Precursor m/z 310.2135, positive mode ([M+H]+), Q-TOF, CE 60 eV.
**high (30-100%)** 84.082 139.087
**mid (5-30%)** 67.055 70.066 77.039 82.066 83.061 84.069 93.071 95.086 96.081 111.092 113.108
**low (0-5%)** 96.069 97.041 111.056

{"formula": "C16H27N3O3", "groups": "lactam; methoxy; urea; piperazine", "smiles": "COC1CCC(CNC(=O)N2CCN(C3CC3)C(=O)C2)CC1"}
